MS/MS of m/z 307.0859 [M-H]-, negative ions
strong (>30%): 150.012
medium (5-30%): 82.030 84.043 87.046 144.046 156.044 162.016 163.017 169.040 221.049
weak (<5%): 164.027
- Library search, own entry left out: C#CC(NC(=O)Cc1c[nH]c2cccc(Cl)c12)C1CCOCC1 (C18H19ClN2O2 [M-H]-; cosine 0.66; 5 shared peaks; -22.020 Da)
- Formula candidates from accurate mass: C15H17ClN2O3 (+1.3 ppm), C13H22ClO4P (-4.0 ppm), C15H20Cl2F2 (+7.0 ppm), C15H17ClF4 (-7.5 ppm), C18H13FN2O2 (-9.5 ppm); 55 CHNOPSFCl formulas within 10 ppm
- What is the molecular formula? C15H17ClN2O3
- Formula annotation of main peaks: 221.049 C11H10ClN2O-, 150.012 C8H5ClN-, 87.046 C4H7O2-
- Please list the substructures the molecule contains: amide, alcohol, methoxy, benzene ring, indole, aryl chloride
- Enter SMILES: COCC1(O)CN(C(=O)Cc2c[nH]c3cccc(Cl)c23)C1
- Any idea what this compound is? 2-(4-chloro-1H-indol-3-yl)-1-[3-hydroxy-3-(methoxymethyl)azetidin-1-yl]ethan-1-one
- Instrument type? Bruker timsTOF Pro 2
- Collision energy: 60 eV
- Collision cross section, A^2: 162.9
